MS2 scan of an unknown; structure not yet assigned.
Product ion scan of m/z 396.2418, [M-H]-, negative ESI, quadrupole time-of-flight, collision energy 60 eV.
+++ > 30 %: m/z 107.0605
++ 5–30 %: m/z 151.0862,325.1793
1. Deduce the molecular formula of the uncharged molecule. C22H31N5O2
2. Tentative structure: CC1OC(C)Cc2c1nn(CC)c2C(=O)NCc1ccc(C)nc1N1CCCC1
